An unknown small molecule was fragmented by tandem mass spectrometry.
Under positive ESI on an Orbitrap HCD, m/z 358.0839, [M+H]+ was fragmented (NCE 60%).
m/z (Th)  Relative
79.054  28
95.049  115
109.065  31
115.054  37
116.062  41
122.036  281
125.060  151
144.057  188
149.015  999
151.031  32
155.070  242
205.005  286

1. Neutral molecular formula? C19H16ClNO4
2. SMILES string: COc1cc(NC(=O)c2ccc(-c3ccc(Cl)cc3)o2)cc(OC)c1
